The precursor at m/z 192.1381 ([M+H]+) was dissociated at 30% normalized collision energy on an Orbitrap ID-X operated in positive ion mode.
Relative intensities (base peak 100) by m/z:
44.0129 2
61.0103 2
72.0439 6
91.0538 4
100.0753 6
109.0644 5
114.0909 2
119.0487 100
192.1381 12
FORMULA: C12H17NO
CLASS: Benzene and substituted derivatives / Toluenes
SMILES: CCN(CC)C(=O)c1cccc(C)c1
NAME: Diethyltoluamide
